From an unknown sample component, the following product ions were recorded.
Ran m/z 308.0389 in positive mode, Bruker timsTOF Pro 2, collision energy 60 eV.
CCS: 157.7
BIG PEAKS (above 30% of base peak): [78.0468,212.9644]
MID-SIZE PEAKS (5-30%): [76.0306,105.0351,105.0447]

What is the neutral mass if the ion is [M+H-NH3]+? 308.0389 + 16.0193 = 324.0582 Da.
Elemental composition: C13H17BrN4O, -1.2 ppm, RDBE 7.
Major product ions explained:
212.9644 C7H6BrN2O+, loss of C6H9N
105.0447 C6H5N2+, loss of C7H10BrNO
105.0351 C7H5O+, loss of C6H10BrN3
78.0468 C6H6+, loss of C7H9BrN3O
76.0306 C6H4+, loss of C7H11BrN3O
Substructure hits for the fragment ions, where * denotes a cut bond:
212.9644 *C(=O)c1nn2c(c1Br)CCC2
105.0447 *c1nn2c(c1*)CCC2
78.0468 *C1CC2(C1)CC2*
Spectrum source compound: NC1CC12CC(NC(=O)c1nn3c(c1Br)CCC3)C2, C13H17BrN4O.
